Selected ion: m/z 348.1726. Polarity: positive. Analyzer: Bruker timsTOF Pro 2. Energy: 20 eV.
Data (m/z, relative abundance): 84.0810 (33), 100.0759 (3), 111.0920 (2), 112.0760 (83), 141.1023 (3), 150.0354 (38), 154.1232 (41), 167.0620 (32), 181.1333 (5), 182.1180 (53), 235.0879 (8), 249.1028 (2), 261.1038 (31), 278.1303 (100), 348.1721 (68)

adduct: [M+H]+
neutral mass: 347.1645
precursor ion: C18H23FN3O3+
fragments: 278.1303 C14H17FN3O2+, 167.0620 C8H8FN2O+, 154.1232 C9H16NO+, 112.0760 C6H10NO+, 84.0810 C5H10N+
diagnostic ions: 84.0810 = tetrahydropyridinium (piperidine type)
formula: C18H22FN3O3
rdbe: 9
groups: amide, benzene ring, piperidine, aryl fluoride
smiles: c1ccc(OCc2noc(C3CCCN(C(=O)CCC)C3)n2)cc1F
